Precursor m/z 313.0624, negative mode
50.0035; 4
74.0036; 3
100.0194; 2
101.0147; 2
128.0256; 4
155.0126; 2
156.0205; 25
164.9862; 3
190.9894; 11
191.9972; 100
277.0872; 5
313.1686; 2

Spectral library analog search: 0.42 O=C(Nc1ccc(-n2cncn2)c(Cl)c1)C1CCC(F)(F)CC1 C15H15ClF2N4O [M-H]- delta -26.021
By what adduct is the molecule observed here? [M+Cl]-
Anyone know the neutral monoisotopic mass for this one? 278.0934
Which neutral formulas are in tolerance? C13H15ClN4O (-1.6 ppm), C5H17Cl2FN8 (-2.6 ppm), C16H13F3O (+4.1 ppm); 19 CHNOPSFCl formulas within 5 ppm
Identify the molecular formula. C13H15ClN4O
Fragment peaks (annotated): 277.0872 C13H14ClN4O-, 191.9972 C8H3ClN3O-, 156.0205 C8H2N3O-
Annotated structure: C1CC1CN(C)C(=O)Nc1ccc(Cl)c2cn[nH]c12
MS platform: Orbitrap ID-X, MSn scans merged into one pseudo-MS2
Energy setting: stepped or merged NCE 15/20/40/60
